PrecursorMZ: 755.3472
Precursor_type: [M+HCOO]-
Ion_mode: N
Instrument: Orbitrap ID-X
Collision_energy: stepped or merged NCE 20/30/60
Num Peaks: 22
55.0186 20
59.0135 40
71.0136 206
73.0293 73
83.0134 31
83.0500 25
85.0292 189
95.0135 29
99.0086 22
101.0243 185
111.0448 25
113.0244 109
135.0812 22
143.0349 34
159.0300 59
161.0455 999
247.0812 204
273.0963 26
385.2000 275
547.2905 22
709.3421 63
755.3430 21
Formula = C36H54O14
Fragments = 385.2000 C23H29O5-, 247.0812 C10H15O7-, 161.0455 C6H9O5-, 113.0244 C5H5O3-, 101.0243 C4H5O3-, 85.0292 C4H5O2-, 73.0293 C3H5O2-, 71.0136 C3H3O2-
Class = Lipids and lipid-like molecules > Steroids and steroid derivatives > Steroid lactones
Np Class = Terpenoids / Steroids / Cardenolides
Groups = lactone, aldehyde, alcohol, methoxy, glycoside, steroid-type tetracycle
Name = Strophanthin K
Smiles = C1=C(C2CCC3(O)C4CCC5(O)CC(OC6CC(OC)C(OC7OC(CO)C(O)C(O)C7O)C(C)O6)CCC5(C=O)C4CCC23C)COC1=O
Reported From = Strophanthus kombe, Adonis tianschanica, Adonis mongolica
